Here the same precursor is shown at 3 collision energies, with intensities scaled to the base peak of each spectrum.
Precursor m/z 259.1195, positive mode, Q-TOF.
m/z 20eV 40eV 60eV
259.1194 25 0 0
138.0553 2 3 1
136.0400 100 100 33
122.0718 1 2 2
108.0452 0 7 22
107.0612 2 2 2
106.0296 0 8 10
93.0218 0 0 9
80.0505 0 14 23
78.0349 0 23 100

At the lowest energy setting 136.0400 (C7H6NO2+) is the base peak; at the highest, 78.0349 (C5H4N+) is.
{"adduct": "[M+H]+", "fragments": "136.0400 C7H6NO2+, 108.0452 C6H6NO+, 106.0296 C6H4NO+, 80.0505 C5H6N+, 78.0349 C5H4N+", "formula": "C13H14N4O2", "smiles": "COc1ncccc1C(=O)N1CCc2[nH]ncc2C1"}
